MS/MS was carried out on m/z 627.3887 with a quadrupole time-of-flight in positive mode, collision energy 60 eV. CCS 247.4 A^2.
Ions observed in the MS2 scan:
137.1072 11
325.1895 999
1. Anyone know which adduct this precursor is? [2M+Na]+
2. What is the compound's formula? C18H26N2O2
3. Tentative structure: Cc1ccccc1CN1CCCN(C(=O)C2CCOC2)CC1
